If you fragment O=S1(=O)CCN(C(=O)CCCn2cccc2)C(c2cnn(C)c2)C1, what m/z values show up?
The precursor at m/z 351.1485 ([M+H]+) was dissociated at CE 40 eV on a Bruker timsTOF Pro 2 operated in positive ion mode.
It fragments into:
136.0762[100] "C8H10NO+"
109.0763[16] "C6H9N2+"
171.0227[13]
118.0656[13] "C8H8N+"
107.0604[12] "C6H7N2+"
284.1068[10] "C12H18N3O3S+"
112.0756[8] "C6H10NO+"
80.0496[5] "C5H6N+"
108.0812[4] "C7H10N+"
69.0336[4] "C4H5O+"
176.0383[4] "C6H10NO3S+"
216.0800[3] "C8H14N3O2S+"
